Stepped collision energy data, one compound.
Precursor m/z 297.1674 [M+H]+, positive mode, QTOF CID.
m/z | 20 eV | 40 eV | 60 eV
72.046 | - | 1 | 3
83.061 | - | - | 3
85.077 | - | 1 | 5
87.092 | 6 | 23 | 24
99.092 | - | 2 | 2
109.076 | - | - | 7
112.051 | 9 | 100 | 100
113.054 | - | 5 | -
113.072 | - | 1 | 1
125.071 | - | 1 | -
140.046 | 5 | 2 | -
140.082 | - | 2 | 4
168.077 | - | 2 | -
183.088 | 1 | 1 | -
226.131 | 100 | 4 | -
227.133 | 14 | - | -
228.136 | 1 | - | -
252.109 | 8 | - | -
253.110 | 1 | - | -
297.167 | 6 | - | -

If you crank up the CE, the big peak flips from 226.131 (C9H16N5O2+) to 112.051 (C4H6N3O+).
{"fragments": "226.131 C9H16N5O2+, 112.051 C4H6N3O+, 87.092 C4H11N2+", "formula": "C12H20N6O3", "smiles": "CCNC(=O)N1CCN(C(=O)Cn2ncn(C)c2=O)CC1"}
